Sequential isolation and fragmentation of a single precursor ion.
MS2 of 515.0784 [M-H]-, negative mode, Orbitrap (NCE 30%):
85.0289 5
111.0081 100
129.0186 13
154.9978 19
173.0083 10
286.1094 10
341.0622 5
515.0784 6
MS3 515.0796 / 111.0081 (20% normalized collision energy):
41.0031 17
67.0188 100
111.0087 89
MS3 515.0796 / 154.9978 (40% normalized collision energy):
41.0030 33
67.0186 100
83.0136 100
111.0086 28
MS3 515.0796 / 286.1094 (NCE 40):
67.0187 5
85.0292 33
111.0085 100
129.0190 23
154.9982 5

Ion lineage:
C20H22BCl2N2O9-, minus C15H19BCl2N2O6 gives C5H3O3-
C20H22BCl2N2O9-, minus C14H19BCl2N2O4 gives C6H3O5-
Formula	C20H23BCl2N2O9
Class	Benzenoids > Benzene and substituted derivatives > Benzoic acids and derivatives
Smiles	O=C(O)CC1(CC(=O)O)OB(C(CC(C)C)NC(=O)CNC(=O)c2cc(Cl)ccc2Cl)OC1=O
Name	Ixazomib
